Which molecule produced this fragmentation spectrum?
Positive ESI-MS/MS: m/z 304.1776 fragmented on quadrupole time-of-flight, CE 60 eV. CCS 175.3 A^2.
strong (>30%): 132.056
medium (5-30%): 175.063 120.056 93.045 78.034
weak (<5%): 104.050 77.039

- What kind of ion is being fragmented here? [M+H]+
- Give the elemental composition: C15H21N5O2
- Propose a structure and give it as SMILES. O=C(NCc1nnc2ccccn12)N1CCOC(C)(CC)C1
